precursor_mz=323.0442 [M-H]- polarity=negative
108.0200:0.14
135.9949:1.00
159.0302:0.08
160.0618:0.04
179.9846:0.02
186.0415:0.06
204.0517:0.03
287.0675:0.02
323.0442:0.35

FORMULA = C15H9ClN6O
FRAGMENTS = 186.0415 C8H4N5O-; 135.9949 C7H3ClN-; 108.0200 C4H2N3O-
SMILES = N#Cc1ccc(Cl)c(C(=O)Nc2cnn(-c3ncccn3)c2)c1
NAME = 2-chloro-5-cyano-N-[1-(pyrimidin-2-yl)-1H-pyrazol-4-yl]benzamide
INSTRUMENT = Orbitrap ID-X, MSn scans merged into one pseudo-MS2
COLLISION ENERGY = merged NCE 20/30/40/60
